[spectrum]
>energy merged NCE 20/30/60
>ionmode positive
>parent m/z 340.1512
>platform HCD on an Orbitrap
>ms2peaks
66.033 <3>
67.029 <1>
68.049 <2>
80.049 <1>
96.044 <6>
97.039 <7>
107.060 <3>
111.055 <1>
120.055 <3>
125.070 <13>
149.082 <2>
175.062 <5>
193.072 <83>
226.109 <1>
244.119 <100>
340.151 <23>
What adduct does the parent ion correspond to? [M+H]+
Exact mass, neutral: 339.1444
Which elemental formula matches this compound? C16H17N7O2
Tentative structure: C1CC(Oc2ncccn2)CN1C(=O)c1nc2nc(C)cc(C)n2n1
